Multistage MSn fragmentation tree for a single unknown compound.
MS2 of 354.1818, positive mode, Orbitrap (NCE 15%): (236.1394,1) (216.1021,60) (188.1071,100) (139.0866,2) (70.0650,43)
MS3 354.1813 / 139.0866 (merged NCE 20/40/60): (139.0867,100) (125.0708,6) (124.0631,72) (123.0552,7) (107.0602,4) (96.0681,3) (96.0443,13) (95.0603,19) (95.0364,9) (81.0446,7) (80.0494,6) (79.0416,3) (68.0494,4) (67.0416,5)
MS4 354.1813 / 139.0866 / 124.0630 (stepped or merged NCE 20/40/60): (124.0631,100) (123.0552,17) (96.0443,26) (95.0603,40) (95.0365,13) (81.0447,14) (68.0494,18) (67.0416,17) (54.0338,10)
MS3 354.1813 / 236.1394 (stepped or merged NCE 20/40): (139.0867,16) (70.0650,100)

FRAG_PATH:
C20H24N3O3+, minus C13H13NO2 gives C7H11N2O+, minus CH3 gives C6H8N2O+
C20H24N3O3+, minus C8H6O gives C12H18N3O2+
{"adduct": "[M+H]+", "formula": "C20H23N3O3", "smiles": "COc1ccc(N(C)C(=O)C2CCCN2C(=O)Cc2ccccc2)cn1"}
